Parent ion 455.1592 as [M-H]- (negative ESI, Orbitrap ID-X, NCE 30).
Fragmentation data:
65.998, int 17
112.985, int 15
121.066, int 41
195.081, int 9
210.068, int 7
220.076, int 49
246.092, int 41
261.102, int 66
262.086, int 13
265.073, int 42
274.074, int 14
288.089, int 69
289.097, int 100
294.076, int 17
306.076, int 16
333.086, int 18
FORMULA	C27H24N2O5
FRAGMENTS	333.086 C19H13N2O4-; 306.076 C18H12NO4-; 289.097 C18H13N2O2-; 262.086 C17H12NO2-; 261.102 C17H13N2O-; 246.092 C17H12NO-; 121.066 C8H9O-; 65.998 C3NO-
CLASS	Benzenoids > Benzene and substituted derivatives > Biphenyls and derivatives
SMILES	Cc1noc(-c2ccc(-c3ccc(CC(=O)O)cc3)cc2)c1NC(=O)OC(C)c1ccccc1
